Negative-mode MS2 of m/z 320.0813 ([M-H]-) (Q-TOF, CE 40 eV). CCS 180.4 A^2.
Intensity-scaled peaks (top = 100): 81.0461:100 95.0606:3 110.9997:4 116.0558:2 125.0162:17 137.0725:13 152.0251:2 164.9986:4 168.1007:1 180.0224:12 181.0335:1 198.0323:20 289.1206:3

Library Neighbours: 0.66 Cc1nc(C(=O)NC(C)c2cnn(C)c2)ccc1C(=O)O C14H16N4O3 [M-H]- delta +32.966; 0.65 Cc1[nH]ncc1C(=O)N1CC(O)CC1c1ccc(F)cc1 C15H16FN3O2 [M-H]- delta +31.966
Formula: C15H16ClN3O3
Fragments: 198.0323 C9H9ClNO2-, 125.0162 C7H6Cl-, 81.0461 C4H5N2-
Groups: carboxylic acid; amide; benzene ring; pyrazole; aryl chloride
Smiles: C(=O)(Cn1cc(C)cn1)N(CC(=O)O)Cc1ccc(Cl)cc1
